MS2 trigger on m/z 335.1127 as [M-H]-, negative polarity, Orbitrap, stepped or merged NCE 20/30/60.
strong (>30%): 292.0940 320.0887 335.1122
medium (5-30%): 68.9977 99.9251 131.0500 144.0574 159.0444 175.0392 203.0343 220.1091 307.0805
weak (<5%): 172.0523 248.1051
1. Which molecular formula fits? C17H20O7
2. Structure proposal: COCCOCCc1c(C)c2cc(OC)c(O)c(C=O)c2oc1=O
